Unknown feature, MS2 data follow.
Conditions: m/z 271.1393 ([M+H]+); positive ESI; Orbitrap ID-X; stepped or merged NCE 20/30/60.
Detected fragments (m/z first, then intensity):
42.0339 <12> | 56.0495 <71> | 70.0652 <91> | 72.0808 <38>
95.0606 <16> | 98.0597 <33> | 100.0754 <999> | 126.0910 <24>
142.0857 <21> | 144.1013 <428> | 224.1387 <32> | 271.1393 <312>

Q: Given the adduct [M+H]+, what is the neutral mass? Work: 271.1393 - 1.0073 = 270.1320 Da.
Note: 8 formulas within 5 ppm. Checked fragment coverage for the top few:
C9H20F2N4OS -2.1 ppm, 72%
C11H18N4O4 -2.9 ppm, 100%
C10H21F2N2O2P +4.3 ppm, 97%
Fragment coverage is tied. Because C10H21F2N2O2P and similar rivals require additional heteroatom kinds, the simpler C11H18N4O4 is chosen (-2.9 ppm; RDBE 5).
Explained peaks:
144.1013 C7H14NO2+, loss of C4H5N3O2
100.0754 C5H10NO+, loss of C6H9N3O3; methylene-morpholinium
72.0808 C4H10N+, loss of C7H9N3O4
70.0652 C4H8N+, loss of C7H11N3O4
56.0495 C3H6N+, loss of C8H13N3O4
Assign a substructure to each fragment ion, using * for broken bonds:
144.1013 *CC(O)CN1CCOCC1
100.0754 *CN1CCOCC1
Which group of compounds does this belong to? Imidazoles
Annotated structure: Morinidazole (R enantiomer) (C11H18N4O4), Cc1ncc([N+](=O)[O-])n1CC(O)CN1CCOCC1
Stereo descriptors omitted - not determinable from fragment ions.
